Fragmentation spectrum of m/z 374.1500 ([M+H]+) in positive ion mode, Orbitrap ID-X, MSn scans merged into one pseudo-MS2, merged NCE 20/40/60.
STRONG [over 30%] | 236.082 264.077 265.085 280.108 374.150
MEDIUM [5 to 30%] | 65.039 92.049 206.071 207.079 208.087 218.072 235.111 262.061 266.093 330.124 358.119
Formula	C22H19N3O3
Precursor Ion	C22H20N3O3+
Class	Diphenylethers
Smiles	COc1cc2ncnc(Nc3ccc(Oc4ccccc4)cc3)c2cc1OC
